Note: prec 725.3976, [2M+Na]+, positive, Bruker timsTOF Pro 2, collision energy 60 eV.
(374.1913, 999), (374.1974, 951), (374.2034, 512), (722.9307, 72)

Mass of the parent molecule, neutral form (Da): 351.2059
Formula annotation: C20H25N5O
